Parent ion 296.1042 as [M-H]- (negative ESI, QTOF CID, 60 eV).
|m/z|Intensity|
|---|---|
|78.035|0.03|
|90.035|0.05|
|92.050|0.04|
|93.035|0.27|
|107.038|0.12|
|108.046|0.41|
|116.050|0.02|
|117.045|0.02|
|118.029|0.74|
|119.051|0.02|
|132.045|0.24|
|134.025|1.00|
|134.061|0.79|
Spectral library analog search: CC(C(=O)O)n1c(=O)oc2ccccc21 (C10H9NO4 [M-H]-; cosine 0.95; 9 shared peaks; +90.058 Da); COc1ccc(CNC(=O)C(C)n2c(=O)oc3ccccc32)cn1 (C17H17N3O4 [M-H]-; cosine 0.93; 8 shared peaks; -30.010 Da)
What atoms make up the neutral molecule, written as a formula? C16H15N3O3
Best-matching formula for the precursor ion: C16H14N3O3-
Assign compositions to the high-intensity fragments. 134.061 C8H8NO-, 134.025 C7H4NO2-, 132.045 C8H6NO-, 118.029 C7H4NO-, 108.046 C6H6NO-, 107.038 C6H5NO-, 92.050 C6H6N-, 90.035 C6H4N-
Structure, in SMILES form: CC(C(=O)NCc1cccnc1)n1c(=O)oc2ccccc21
